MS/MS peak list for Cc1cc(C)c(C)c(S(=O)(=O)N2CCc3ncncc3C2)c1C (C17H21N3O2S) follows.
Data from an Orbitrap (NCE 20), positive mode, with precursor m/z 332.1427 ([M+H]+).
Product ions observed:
- s >30%: 332.1425 [C17H22N3O2S+]
- m 5-30%: 107.0598 [C6H7N2+]
- w <5%: 135.0786 [C7H9N3+], 134.0708 [C7H8N3+]
